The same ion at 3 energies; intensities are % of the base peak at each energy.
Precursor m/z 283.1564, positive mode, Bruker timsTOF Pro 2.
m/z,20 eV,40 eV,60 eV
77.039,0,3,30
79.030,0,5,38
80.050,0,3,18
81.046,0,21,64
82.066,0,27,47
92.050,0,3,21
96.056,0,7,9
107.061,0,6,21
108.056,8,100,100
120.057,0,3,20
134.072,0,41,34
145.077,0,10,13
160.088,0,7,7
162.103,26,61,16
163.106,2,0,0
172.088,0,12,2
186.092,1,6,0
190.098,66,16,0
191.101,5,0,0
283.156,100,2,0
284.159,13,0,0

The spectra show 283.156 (C16H19N4O+) as the strongest signal at low energy, with 108.056 (C5H6N3+) taking its place at high energy.
Question: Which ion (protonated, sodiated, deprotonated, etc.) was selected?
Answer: [M+H]+
Question: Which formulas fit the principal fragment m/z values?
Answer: 190.098 C10H12N3O+; 172.088 C10H10N3+; 162.103 C9H12N3+; 145.077 C9H9N2+; 134.072 C7H8N3+; 120.057 C6H6N3+; 108.056 C5H6N3+; 107.061 C6H7N2+
Question: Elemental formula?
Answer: C16H18N4O
Question: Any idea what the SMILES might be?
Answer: O=C(Nc1ccccc1)C1CCN(c2cnccn2)CC1
Question: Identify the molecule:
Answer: N-phenyl-1-(pyrazin-2-yl)piperidine-4-carboxamide
